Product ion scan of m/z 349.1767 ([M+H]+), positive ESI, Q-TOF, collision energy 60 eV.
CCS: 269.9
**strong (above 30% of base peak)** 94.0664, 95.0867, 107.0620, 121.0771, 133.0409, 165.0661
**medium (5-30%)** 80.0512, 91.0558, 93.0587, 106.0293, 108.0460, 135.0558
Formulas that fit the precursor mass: C16H29O6P (-2.2 ppm), C18H24N2O5 (+2.6 ppm), C12H26F2N2O7 (-4.0 ppm), C18H33ClS2 (-5.2 ppm), C16H23F3N2O3 (+9.6 ppm); 52 CHNOPSFCl formulas within 10 ppm. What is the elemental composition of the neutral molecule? C18H24N2O5. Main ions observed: 165.0661 C8H9N2O2+, 133.0409 C7H5N2O+, 121.0771 C7H9N2+. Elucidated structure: COC(=O)Nc1ccc(NC(=O)CC2(C(=O)O)CCCCCC2)cc1.
